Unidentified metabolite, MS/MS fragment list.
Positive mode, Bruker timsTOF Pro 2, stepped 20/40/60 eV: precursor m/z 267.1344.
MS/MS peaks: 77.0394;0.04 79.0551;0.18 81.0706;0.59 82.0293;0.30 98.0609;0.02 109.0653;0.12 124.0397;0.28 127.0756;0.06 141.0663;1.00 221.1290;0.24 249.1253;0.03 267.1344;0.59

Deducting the [M+H]+ adduct from the precursor gives 267.1344 - 1.0073 = 266.1271 Da.
10 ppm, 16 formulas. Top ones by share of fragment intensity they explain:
C13H18N2O4 +1.8 ppm, 100%
C11H20F2N2OS +2.6 ppm, 43%
C7H19N6O3P +5.6 ppm, 88%
C11H15FN6O -7.6 ppm, 53%
The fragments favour C13H18N2O4 (+1.8 ppm; RDBE 6).
Candidate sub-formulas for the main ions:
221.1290 C12H17N2O2+, loss of formic acid (or H2O + CO) (CH2O2)
141.0663 C6H9N2O2+, loss of C7H10O2
124.0397 C6H6NO2+, loss of C7H13NO2
82.0293 C4H4NO+, loss of C9H15NO3
81.0706 C6H9+, loss of C7H10N2O4
Product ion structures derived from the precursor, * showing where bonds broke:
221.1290 *C1CCC(NC(=O)c2c(C)noc2C)CC1
141.0663 *NC(=O)c1c(C)noc1C
124.0397 *C(=O)c1c(C)noc1C
81.0706 *C1CCC(*)CC1
The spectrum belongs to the C13H18N2O4 compound Cc1noc(C)c1C(=O)NC1CCC(C(=O)O)CC1.
